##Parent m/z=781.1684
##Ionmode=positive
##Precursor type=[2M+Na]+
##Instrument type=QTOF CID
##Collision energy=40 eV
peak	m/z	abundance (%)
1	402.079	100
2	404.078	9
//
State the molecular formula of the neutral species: C18H18FNO5S
